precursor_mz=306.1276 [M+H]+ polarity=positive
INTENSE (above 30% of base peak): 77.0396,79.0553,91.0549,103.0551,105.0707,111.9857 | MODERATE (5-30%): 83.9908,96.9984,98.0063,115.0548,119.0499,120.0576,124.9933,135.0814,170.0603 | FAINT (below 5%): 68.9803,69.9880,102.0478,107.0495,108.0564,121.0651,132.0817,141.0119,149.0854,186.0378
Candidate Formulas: C15H19N3O2S (+1.7 ppm), C10H20ClN7S (+4.5 ppm), C10H19F4N3OS (+6.0 ppm), C16H20NO3P (+7.4 ppm), C12H23N3O2S2 (-9.3 ppm); 39 CHNOPSFCl formulas within 10 ppm
Formula: C15H19N3O2S
Fragments: 111.9857 C4H2NOS+; 105.0707 C8H9+; 103.0551 C8H7+; 96.9984 C4H3NS+; 91.0549 C7H7+; 83.9908 C3H2NS+; 79.0553 C6H7+; 77.0396 C6H5+
Diagnostic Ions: 91.0549 = benzyl/tropylium; 77.0396 = phenyl
Rdbe: 8
Smiles: COc1ccccc1CCN(C)C(=O)c1csc(CN)n1
Instrument: Bruker timsTOF Pro 2
Collision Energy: 60 eV
Ccs: 165.4
